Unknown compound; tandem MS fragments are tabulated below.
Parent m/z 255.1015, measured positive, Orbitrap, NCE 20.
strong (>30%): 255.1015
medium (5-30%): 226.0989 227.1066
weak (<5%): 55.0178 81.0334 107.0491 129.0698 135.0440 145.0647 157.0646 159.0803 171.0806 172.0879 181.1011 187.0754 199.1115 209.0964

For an [M+H]+ ion, the uncharged species has mass 255.1015 - 1.0073 = 254.0942 Da.
Within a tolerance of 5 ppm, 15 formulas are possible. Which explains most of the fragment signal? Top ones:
C16H14O3 -0.3 ppm, 100%
C7H16FN4O3P -0.7 ppm, 96%
C6H12F2N6O3 +1.3 ppm, 95%
C8H16ClFN4O2 -1.4 ppm, 78%
C9H14N6OS -3.0 ppm, 46%
Fragment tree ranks C16H14O3 first (-0.3 ppm, RDBE 10).
Fragment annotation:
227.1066 C15H15O2+, loss of carbon monoxide (CO)
226.0989 C15H14O2+, loss of CHO
135.0440 C8H7O2+, loss of C8H8O
81.0334 C5H5O+, loss of C11H10O2
Answer: C16H14O3, o1cccc1C=C1CCCC(=Cc2ccco2)C1=O
No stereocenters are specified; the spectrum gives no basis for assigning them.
